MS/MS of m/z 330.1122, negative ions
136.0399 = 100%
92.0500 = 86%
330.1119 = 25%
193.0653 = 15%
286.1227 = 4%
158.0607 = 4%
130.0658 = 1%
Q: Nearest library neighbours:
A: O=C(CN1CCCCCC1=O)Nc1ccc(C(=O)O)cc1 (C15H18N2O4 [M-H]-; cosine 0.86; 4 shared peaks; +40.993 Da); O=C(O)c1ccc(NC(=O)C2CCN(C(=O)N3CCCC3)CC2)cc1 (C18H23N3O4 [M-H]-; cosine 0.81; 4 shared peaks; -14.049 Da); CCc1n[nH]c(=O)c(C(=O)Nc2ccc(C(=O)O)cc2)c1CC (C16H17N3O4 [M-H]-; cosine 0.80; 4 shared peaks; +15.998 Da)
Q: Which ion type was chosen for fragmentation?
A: [M-H]-
Q: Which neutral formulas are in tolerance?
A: C16H17F4NO2 (-0.2 ppm), C13H18F5NO3 (-3.6 ppm), C21H17NO3 (-4.1 ppm); 31 CHNOPSFCl formulas within 5 ppm
Q: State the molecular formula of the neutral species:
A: C21H17NO3
Q: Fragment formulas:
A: 286.1227 C20H16NO-; 193.0653 C14H9O-; 158.0607 C10H8NO-; 136.0399 C7H6NO2-; 92.0500 C6H6N-
Q: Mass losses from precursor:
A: CO2 (carbon dioxide) to 286.1227
Q: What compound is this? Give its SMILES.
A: CC(=CC(=O)Nc1ccccc1C(=O)O)c1ccc2ccccc2c1
Q: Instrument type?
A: Orbitrap ID-X
Q: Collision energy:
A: stepped or merged NCE 20/30/60
